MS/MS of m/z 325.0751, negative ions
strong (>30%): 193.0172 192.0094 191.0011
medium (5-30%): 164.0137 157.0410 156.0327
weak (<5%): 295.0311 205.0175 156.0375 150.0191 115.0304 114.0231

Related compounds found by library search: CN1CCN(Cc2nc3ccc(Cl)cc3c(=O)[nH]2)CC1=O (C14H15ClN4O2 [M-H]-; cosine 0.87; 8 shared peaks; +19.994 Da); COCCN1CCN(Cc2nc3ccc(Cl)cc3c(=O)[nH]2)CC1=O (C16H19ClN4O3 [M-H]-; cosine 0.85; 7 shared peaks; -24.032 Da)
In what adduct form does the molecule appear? [M-H]-
Uncharged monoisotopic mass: 326.0822
Candidate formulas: C18H15ClN2O2 (+0.5 ppm), C8H13ClF2N8O2 (+1.7 ppm), C17H20Cl2O2 (-5.1 ppm), C7H17ClF2N4O6 (+5.9 ppm); 80 CHNOPSFCl formulas within 10 ppm
MolecularFormula: C18H15ClN2O2
Resolved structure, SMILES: O=c1[nH]c(CCc2ccc3c(c2)CCO3)nc2ccc(Cl)cc12
Instrument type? Bruker timsTOF Pro 2
CE: 60 eV
CCS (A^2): 179.7
